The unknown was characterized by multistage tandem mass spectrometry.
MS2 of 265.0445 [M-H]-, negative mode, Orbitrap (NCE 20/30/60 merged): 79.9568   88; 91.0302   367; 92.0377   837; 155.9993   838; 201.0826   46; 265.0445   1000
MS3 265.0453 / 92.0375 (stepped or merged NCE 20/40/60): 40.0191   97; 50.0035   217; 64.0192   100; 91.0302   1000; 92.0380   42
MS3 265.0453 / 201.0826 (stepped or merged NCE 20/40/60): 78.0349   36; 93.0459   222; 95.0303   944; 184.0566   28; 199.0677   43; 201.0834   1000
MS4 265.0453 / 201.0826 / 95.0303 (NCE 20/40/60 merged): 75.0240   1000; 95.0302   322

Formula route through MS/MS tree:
C12H10FN2O2S-, minus C7H6FO2S gives C5H4N2-
Formula: C12H11FN2O2S
Smiles: O=S(=O)(Cc1ccc(F)cc1)Nc1cccnc1
Name: 1-(4-fluorophenyl)-N-(pyridin-3-yl)methanesulfonamide
